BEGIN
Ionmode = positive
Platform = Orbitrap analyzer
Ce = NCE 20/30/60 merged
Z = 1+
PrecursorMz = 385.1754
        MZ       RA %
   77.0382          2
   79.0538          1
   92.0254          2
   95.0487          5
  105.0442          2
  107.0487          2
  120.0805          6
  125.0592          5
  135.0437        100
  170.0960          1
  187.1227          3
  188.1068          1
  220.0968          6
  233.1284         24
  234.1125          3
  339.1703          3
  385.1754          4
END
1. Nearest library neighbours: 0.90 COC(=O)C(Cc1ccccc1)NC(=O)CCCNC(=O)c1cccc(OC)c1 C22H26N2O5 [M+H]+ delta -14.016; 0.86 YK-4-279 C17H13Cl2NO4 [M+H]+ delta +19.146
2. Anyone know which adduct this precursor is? [M+H]+
3. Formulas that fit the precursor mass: C21H24N2O5 (-1.0 ppm), C15H33N2O3PS2 (+2.9 ppm), C17H31F2O3PS (-4.8 ppm); 42 CHNOPSFCl formulas within 5 ppm
4. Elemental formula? C21H24N2O5
5. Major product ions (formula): 233.1284 C13H17N2O2+; 220.0968 C12H14NO3+; 135.0437 C8H7O2+; 120.0805 C8H10N+; 95.0487 C6H7O+
6. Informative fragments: 135.0437 = methylenedioxybenzyl or methoxybenzoyl; 120.0805 = phenylalanine immonium; 77.0382 = phenyl
7. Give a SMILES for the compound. COc1ccc(C(=O)NCCCC(=O)NC(Cc2ccccc2)C(=O)O)cc1
